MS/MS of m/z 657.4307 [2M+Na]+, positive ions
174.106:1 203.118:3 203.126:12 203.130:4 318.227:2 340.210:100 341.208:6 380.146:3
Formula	C17H27N5O
Fragments	340.210 C17H27N5NaO+, 203.130 C11H15N4+
Smiles	c1c[nH]c(C2CN(C(=O)NCCC3=CCCC3)CCN2CC)n1
Instrument	Bruker timsTOF Pro 2
Collision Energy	20/40/60 eV combined
Ccs	263.2
